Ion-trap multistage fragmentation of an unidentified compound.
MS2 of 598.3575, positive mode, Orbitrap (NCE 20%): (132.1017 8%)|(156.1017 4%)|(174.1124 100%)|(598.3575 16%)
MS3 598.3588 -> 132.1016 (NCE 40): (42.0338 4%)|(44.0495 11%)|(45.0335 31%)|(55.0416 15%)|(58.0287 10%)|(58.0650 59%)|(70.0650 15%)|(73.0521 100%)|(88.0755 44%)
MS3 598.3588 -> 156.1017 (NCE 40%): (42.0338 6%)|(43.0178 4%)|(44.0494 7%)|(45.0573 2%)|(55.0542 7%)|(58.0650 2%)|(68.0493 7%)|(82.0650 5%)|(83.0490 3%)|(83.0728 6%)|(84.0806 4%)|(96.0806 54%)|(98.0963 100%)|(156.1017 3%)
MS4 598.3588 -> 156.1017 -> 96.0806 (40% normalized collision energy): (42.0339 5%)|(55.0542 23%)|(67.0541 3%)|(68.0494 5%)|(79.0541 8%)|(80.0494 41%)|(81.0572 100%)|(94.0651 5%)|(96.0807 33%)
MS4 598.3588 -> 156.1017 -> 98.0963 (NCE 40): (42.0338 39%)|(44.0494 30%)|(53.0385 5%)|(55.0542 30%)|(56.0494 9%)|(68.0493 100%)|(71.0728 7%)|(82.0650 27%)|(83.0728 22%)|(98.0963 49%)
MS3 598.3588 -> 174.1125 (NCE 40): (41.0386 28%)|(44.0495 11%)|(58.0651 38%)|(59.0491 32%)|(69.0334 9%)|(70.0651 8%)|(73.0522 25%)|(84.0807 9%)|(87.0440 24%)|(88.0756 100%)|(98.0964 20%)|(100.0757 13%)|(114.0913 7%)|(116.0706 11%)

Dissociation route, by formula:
C31H52NO10+ -(C25H38O8)-> C6H14NO2+
C31H52NO10+ -(C23H38O8)-> C8H14NO2+ -(C2H4O2)-> C6H10N+
C31H52NO10+ -(C23H38O8)-> C8H14NO2+ -(C2H2O2)-> C6H12N+
C31H52NO10+ -(C23H36O7)-> C8H16NO3+
Ion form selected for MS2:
[M+H]+
What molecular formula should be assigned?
C31H51NO10
Top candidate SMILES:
CCC1OC(=O)CC(O)C(C)C(OC2OC(C)C(O)C(N(C)C)C2O)C(CC=O)CC(C)C(=O)C=CC(C)=CC1CO
State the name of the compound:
Mycaminosyltylonolide
